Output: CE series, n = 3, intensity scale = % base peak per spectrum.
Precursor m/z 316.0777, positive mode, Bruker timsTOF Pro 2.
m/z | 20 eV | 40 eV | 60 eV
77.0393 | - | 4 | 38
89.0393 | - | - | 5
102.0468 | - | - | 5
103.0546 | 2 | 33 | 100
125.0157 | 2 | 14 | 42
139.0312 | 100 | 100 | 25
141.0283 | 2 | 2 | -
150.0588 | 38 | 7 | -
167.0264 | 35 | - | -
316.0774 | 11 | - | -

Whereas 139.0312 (C8H8Cl+) is the most intense fragment under gentle conditions, 103.0546 (C8H7+) prevails under harsh ones.
Note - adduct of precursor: [M+H]+. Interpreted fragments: 167.0264 C9H8ClO+, 150.0588 C5H12NO2S+, 139.0312 C8H8Cl+, 125.0157 C7H6Cl+, 103.0546 C8H7+, 77.0393 C6H5+. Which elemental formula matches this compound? C14H18ClNO3S. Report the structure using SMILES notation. CC1C(NC(=O)CCc2ccccc2Cl)CCS1(=O)=O.
